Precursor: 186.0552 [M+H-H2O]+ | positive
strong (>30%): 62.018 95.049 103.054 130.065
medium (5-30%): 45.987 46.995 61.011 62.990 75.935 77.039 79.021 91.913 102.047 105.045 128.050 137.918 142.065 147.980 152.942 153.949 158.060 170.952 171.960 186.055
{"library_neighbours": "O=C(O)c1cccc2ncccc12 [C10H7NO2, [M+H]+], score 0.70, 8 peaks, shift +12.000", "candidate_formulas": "C11H9NO3 (+1.2 ppm), C9H11F2NS (+2.3 ppm), C6H12F3NOS (-3.4 ppm), C8H10FNO4 (-4.4 ppm)", "formula": "C11H9NO3", "fragments": "158.060 C10H8NO+, 142.065 C10H8N+, 130.065 C9H8N+, 128.050 C9H6N+, 77.039 C6H5+", "smiles": "Cc1cccc2c(=O)c(C(=O)O)c[nH]c12", "instrument": "Orbitrap ID-X", "collision_energy": "merged NCE 20/45/60"}
